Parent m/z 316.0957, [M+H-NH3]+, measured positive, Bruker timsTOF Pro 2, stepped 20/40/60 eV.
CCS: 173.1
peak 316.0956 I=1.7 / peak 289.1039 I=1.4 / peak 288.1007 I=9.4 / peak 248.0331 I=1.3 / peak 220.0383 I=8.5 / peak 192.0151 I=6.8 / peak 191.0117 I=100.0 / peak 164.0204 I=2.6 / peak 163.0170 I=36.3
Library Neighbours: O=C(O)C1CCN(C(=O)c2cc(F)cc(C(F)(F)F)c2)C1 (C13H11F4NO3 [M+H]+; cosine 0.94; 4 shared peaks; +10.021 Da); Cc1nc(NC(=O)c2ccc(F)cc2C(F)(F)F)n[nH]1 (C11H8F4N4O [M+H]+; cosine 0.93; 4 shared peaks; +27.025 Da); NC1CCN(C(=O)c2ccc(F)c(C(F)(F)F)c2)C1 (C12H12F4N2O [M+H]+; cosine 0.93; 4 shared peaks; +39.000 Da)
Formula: C15H16F4N2O2
Fragments: 288.1007 C14H14F4NO+, 220.0383 C9H6F4NO+, 191.0117 C8H3F4O+, 163.0170 C7H3F4+
Rdbe: 7
Smiles: NC(=O)CN(C(=O)c1ccc(F)c(C(F)(F)F)c1)C1CCCC1
